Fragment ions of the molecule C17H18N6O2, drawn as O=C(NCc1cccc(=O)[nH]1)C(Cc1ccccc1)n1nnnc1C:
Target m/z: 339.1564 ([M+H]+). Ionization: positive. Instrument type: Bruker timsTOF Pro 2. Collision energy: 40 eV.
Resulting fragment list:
(80.050,25) C5H6N+
(91.055,7) C7H7+
(103.055,19) C8H7+
(108.045,47) C6H6NO+
(118.066,9) C8H8N+
(119.073,5) C8H9N+
(120.082,100) C8H10N+
(144.069,9)
(145.076,5)
(159.092,6)
(164.083,7)
Ion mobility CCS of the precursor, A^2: 173.9
